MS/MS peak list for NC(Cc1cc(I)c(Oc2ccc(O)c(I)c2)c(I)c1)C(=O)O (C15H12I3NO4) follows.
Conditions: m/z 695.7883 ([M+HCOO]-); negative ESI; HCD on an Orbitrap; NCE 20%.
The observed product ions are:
MZ=72.009; h=158; ion=C2H2NO2-
MZ=126.905; h=1000; ion=I-
MZ=632.755; h=205; ion=C15H8I3O4-
MZ=649.782; h=609; ion=C15H11I3NO4-
